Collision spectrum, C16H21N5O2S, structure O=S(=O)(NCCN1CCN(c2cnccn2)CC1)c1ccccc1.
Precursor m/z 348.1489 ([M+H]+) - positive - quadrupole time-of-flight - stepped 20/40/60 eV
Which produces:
(122.072, 18), (141.001, 7), (148.086, 14), (162.090, 7), (184.043, 13), (191.129, 6), (348.150, 100)
